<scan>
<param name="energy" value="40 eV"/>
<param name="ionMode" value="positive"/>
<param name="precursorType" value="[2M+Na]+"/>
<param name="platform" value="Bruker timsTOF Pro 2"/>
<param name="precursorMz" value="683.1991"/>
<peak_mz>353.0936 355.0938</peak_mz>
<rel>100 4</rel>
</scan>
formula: C17H18N2O3S
rdbe: 10
